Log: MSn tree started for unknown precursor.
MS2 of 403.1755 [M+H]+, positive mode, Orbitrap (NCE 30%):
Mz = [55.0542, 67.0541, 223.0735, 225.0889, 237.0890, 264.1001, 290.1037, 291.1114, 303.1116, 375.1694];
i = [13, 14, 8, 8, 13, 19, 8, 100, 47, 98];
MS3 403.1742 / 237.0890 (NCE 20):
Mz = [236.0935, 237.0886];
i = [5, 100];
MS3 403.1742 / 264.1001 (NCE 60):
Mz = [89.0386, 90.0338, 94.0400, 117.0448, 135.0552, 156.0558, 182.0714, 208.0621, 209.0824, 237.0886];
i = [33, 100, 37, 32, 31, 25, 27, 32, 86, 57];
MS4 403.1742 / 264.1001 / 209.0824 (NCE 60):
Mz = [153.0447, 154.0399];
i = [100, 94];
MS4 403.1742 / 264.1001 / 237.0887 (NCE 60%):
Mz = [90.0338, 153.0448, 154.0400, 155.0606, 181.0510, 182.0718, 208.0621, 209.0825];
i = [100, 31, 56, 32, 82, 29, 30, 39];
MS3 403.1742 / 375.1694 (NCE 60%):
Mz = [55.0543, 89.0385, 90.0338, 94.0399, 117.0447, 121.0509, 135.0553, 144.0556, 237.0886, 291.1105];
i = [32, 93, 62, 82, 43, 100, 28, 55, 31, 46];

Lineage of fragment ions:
C19H19N10O+, minus N2 gives C19H19N8O+
What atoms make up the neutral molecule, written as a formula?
C19H18N10O
Suggested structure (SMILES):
c1nn(C2CCOCC2)cc1Nc1ncc2nnn(-c3ccc4cn[nH]c4c3)c2n1
Identify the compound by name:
GCN2-IN-1
